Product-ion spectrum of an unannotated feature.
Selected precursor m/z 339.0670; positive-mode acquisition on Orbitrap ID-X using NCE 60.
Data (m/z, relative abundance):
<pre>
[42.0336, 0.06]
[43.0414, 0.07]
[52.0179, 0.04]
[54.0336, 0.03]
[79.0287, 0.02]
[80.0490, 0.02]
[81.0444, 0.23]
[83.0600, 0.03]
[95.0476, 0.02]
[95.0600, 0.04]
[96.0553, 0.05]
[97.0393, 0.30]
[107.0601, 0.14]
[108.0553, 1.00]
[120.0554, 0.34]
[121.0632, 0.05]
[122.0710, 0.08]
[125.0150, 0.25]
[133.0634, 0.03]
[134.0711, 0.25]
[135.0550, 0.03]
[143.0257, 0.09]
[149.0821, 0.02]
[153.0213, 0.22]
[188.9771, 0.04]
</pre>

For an [M+H]+ ion, the uncharged species has mass 339.0670 - 1.0073 = 338.0597 Da.
5 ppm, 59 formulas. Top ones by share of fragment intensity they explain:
C11H13ClF2N4O4 +1.1 ppm, 100%
C13H15N4O3PS -1.6 ppm, 99%
C10H13F2N4O5P +1.7 ppm, 100%
C14H15ClN4O2S -2.1 ppm, 100%
While C14H15ClN4O2S and C11H13ClF2N4O4 explain an equal share of the peaks, the assignment goes to C14H15ClN4O2S (-2.1 ppm, RDBE 9).
Explaining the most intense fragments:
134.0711 C7H8N3+, loss of C7H8ClNO2S
125.0150 C7H6Cl+, loss of C7H10N4O2S; chlorobenzyl
120.0554 C6H6N3+, loss of C8H10ClNO2S
108.0553 C5H6N3+, loss of C9H10ClNO2S
81.0444 C4H5N2+, loss of C10H11ClN2O2S
Formula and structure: C14H15ClN4O2S; Cc1ccc(S(=O)(=O)NC2CN(c3cnccn3)C2)cc1Cl
